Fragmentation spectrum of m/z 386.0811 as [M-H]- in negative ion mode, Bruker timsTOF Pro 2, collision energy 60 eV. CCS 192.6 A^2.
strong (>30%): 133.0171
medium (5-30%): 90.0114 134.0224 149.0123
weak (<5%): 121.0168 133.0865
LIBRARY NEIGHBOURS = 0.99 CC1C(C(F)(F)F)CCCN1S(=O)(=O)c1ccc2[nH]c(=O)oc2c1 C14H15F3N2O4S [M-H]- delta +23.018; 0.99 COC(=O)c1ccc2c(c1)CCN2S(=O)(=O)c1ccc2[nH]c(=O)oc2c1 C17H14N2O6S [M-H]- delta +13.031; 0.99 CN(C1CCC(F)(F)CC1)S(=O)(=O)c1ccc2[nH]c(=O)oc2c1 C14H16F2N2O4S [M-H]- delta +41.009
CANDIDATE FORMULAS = C19H10FN7O2 (+1.0 ppm), C18H17N3O5S (-1.3 ppm), C10H22Cl2F3N5OS (+2.5 ppm); 161 CHNOPSFCl formulas within 10 ppm
FORMULA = C18H17N3O5S
FRAGMENTS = 133.0171 C7H3NO2-
GROUPS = aniline nitrogen, sulfonamide, benzene ring
SMILES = CC(C)(C)c1nc2cc(NS(=O)(=O)c3ccc4[nH]c(=O)oc4c3)ccc2o1
